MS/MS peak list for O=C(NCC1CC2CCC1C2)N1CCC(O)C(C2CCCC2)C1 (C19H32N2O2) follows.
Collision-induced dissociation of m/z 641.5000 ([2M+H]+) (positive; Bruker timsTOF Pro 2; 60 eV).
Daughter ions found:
(84.0812,5%)
(114.0542,3%)
(135.1170,5%)
(152.1439,100%)
(170.1544,65%)
(178.1228,4%)
(196.1340,14%)
(303.2437,25%)
(321.2529,42%)
CCS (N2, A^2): 264.5
